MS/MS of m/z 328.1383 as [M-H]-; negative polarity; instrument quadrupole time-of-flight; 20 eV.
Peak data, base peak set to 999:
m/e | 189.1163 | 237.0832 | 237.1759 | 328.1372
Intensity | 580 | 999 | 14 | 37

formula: C19H23NO2S
smiles: CCC(C)C(=O)Nc1cccc(CS(=O)Cc2ccccc2)c1
